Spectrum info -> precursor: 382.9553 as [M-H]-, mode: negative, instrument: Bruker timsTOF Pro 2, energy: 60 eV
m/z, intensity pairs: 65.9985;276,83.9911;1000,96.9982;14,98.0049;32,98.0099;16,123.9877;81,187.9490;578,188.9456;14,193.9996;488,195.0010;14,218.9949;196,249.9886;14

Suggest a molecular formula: C12H8ClF3N2O3S2. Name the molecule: N-[4-chloro-3-(trifluoromethyl)phenyl]-2-(1,3-thiazole-2-sulfonyl)acetamide. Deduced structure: O=C(CS(=O)(=O)c1nccs1)Nc1ccc(Cl)c(C(F)(F)F)c1.
